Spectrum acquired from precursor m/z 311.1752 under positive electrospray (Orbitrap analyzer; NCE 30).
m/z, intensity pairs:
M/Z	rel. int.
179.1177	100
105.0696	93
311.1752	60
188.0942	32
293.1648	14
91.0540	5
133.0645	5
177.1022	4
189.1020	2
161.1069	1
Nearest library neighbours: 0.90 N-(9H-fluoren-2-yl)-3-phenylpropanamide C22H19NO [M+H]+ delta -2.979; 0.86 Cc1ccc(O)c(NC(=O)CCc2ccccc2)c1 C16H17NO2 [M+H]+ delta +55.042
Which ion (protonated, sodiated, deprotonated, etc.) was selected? [M+H]+
Formulas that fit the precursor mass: C19H22N2O2 (-0.7 ppm), C14H22F4N2O (+3.5 ppm), C13H28Cl2N4 (-3.8 ppm), C12H19FN8O (+4.3 ppm); 13 CHNOPSFCl formulas within 5 ppm
What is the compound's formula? C19H22N2O2
What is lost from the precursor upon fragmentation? H2O (water) to 293.1648
Which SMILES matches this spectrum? O=C(CCc1ccccc1)Nc1ccccc1N1CCOCC1
Chemical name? N-(2-morpholin-4-ylphenyl)-3-phenylpropanamide
